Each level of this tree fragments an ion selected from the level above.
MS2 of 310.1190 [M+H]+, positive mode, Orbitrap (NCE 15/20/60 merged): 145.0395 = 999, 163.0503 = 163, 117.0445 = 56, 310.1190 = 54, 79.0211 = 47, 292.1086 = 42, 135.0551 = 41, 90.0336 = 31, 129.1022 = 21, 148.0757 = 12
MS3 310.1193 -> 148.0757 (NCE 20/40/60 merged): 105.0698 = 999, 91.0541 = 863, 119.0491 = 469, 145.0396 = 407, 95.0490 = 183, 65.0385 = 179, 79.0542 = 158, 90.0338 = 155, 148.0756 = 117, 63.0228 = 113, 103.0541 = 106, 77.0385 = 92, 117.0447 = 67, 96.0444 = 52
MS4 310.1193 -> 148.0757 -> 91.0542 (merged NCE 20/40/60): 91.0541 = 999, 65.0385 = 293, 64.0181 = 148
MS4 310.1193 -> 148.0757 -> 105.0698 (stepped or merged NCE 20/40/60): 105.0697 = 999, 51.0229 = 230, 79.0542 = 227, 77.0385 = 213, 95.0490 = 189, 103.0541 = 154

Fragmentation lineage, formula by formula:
C17H16N3O3+ -(C8H6N2O2)-> C9H10NO+ -(C2H3NO)-> C7H7+
C17H16N3O3+ -(C8H6N2O2)-> C9H10NO+ -(CHNO)-> C8H9+
Suggest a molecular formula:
C17H15N3O3
Report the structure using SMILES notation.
O=C(NCC(C(=O)O)c1ccccc1)c1cnn2ccccc12
